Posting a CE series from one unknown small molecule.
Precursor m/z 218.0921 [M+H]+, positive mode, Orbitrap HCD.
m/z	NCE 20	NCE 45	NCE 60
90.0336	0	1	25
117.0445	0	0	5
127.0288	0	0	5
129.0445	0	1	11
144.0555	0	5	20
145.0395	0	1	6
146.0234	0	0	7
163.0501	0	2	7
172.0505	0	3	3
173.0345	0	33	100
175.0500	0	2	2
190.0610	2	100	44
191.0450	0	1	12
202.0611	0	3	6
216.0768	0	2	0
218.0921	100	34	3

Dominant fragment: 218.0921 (C11H12N3O2+) at low energy, 173.0345 (C9H5N2O2+) at high energy.
Q: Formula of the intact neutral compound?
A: C11H11N3O2
Q: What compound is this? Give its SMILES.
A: CCNc1ncnc2cc(C(=O)O)ccc12
